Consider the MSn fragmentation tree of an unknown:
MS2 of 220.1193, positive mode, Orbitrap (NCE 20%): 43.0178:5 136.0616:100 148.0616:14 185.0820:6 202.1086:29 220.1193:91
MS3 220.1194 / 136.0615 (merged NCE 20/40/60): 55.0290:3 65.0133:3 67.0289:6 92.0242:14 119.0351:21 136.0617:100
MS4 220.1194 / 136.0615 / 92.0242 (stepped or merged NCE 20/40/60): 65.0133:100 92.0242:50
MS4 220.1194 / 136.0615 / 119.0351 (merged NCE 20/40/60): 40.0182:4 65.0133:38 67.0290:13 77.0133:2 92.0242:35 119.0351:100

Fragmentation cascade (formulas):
C10H14N5O+, minus C5H8O gives C5H6N5+, minus CH4N2 gives C4H2N3+
C10H14N5O+, minus C5H8O gives C5H6N5+, minus H3N gives C5H3N4+
ADDUCT	[M+H]+
FORMULA	C10H13N5O
NP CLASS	Alkaloids; Pseudoalkaloids; Purine alkaloids
SMILES	CC(=CCNc1ncnc2nc[nH]c12)CO
NAME	trans-Zeatin
REPORTED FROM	Zea mays, Solanum lycopersicum and 12 more
